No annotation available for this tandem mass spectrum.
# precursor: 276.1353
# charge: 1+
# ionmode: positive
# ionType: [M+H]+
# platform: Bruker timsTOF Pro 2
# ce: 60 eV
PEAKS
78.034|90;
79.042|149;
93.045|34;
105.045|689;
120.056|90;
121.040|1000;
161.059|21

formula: C14H17N3O3
smiles: CC(C)(C)OC(=O)CCc1nc(-c2cccnc2)no1
